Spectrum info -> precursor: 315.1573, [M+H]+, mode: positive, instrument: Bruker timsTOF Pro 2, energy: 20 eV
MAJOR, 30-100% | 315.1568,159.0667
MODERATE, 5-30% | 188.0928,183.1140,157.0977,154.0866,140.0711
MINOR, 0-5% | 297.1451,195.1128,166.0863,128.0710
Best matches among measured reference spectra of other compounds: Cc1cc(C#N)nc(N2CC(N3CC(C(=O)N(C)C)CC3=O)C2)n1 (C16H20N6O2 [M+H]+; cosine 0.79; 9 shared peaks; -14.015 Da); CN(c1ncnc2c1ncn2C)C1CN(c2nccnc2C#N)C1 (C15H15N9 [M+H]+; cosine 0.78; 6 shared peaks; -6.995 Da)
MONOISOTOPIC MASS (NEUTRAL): 314.1491
State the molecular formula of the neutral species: C15H18N6O2
How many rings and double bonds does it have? 10
Compound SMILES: CN(C)C(=O)C1CC(=O)N(C2CN(c3cnc(C#N)cn3)C2)C1
